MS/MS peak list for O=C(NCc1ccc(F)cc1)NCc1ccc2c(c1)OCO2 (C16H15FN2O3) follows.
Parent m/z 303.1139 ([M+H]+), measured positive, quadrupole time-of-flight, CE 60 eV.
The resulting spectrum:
ProductMz = 77.039; 79.055; 105.034; 109.045; 135.045
norm. int. = 0.481; 0.097; 0.260; 0.037; 1.000
